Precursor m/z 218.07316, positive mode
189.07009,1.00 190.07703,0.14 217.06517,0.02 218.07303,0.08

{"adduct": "[M]+", "candidate_formulas": "C8H12ClFN4 (+1.2 ppm), C16H10O (+2.5 ppm), C8H11F5O (+3.2 ppm); 6 CHNOPSFCl formulas within 5 ppm", "formula": "C16H10O", "fragments": "189.07009 C15H9+", "smiles": "Oc1ccc2ccc3cccc4ccc1c2c34", "name": "1-HYDROXYPYRENE", "instrument": "Orbitrap ID-X", "collision_energy": "NCE 60%"}
